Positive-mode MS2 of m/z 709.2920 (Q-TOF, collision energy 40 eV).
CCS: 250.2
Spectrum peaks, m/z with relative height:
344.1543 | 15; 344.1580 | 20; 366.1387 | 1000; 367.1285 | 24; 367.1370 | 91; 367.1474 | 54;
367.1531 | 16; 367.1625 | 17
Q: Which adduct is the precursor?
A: [2M+Na]+
Q: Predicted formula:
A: C16H20F3N3O2
Q: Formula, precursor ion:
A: C32H40F6N6NaO4+
